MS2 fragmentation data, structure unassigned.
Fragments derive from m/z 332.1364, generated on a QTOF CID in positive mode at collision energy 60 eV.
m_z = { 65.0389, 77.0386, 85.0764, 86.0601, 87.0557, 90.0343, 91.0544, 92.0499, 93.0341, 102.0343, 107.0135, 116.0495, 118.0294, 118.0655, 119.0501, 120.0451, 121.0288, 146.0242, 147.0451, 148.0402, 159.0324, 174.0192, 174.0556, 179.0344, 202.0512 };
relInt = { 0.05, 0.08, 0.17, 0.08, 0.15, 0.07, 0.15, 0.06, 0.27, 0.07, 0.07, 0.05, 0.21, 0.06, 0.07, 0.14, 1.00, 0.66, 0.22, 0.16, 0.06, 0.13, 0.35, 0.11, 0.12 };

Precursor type [M+H]+; M(neutral) = 332.1364 - 1.0073 = 331.1291 Da.
54 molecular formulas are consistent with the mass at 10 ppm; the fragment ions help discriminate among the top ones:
C12H18FN5O5 -0.2 ppm, 70%
C13H22N3O5P -1.8 ppm, 74%
C15H17N5O4 +3.2 ppm, 97%
C10H18ClN9O2 +5.8 ppm, 71%
C12H21N5O4S -7.0 ppm, 68%
Most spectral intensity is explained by C15H17N5O4; it sits at +3.2 ppm with RDBE 10.
Major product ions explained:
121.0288 C7H5O2+, loss of C8H13N5O2
119.0501 C8H7O+, loss of C7H11N5O3
107.0135 C6H3O2+, loss of C9H15N5O2
93.0341 C6H5O+, loss of C9H13N5O3
91.0544 C7H7+, loss of C8H11N5O4
87.0557 C3H7N2O+, loss of C12H11N3O3
86.0601 C4H8NO+, loss of C11H10N4O3
85.0764 C4H9N2+, loss of C11H9N3O4
77.0386 C6H5+, loss of C9H13N5O4; phenyl
Fragmentation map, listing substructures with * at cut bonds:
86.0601 *CCNC(C)=O
We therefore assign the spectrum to CC(=O)NCCNC(=O)c1cn(-c2ccc3c(c2)OCCO3)nn1, a compound of formula C15H17N5O4.
